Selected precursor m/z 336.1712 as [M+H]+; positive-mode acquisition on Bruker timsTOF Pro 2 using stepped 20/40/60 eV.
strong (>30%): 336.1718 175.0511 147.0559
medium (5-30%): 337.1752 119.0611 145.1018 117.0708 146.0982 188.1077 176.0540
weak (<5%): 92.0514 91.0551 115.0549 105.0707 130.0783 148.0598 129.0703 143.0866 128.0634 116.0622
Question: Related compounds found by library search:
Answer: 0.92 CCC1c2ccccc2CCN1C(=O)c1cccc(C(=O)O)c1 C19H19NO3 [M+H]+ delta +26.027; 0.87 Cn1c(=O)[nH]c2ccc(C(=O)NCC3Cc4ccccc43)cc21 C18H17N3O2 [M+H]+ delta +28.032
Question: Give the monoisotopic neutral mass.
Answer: 335.1634
Question: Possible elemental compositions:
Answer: C12H23ClFN7O (+0.8 ppm), C20H21N3O2 (+1.6 ppm), C19H26ClNO2 (-3.8 ppm), C14H23F2N3O4 (-5.2 ppm); 36 CHNOPSFCl formulas within 10 ppm
Question: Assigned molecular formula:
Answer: C20H21N3O2
Question: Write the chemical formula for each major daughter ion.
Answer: 175.0511 C9H7N2O2+; 147.0559 C8H7N2O+; 145.1018 C11H13+; 119.0611 C7H7N2+; 117.0708 C9H9+
Question: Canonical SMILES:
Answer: CC1CN(C(=O)c2ccc3c(c2)[nH]c(=O)n3C)CCc2ccccc21
